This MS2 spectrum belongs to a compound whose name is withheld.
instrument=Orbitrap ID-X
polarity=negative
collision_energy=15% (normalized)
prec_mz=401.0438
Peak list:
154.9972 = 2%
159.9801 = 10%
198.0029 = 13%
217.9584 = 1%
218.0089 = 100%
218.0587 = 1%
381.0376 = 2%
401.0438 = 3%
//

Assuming [M-H]-, subtracting the adduct gives 401.0438 + 1.0073 = 402.0511 Da for the neutral.
Taking C16H16F2N2O4S2 from the 136 candidates at 5 ppm (-2.2 ppm error, RDBE 9).
Product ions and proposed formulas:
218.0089 C8H6F2NO2S-, loss of C8H9NO2S
198.0029 C8H5FNO2S-, loss of C8H10FNO2S
159.9801 C6H2F2OS-, loss of C10H13N2O3S
Chemical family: Benzenoids > Benzene and substituted derivatives > Benzenesulfonamides
The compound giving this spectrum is PEPA, C16H16F2N2O4S2, SMILES c1ccccc1S(=O)(=O)NCCSc1cc(F)c(OCC(N)=O)c(F)c1.
